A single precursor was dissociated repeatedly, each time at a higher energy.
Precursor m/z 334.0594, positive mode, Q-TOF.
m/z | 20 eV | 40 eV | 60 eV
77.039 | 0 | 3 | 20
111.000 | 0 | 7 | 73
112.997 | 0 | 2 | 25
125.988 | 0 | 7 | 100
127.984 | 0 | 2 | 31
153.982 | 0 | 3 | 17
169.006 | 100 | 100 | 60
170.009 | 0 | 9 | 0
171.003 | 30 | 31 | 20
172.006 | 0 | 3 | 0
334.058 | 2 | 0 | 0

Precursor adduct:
[M+H]+
Neutral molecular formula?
C15H12ClN3O4
Name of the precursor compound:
4-chloro-N-{[5-(furan-2-yl)-1,2,4-oxadiazol-3-yl]methyl}-2-methoxybenzamide
Assigned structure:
COc1cc(Cl)ccc1C(=O)NCc1noc(-c2ccco2)n1
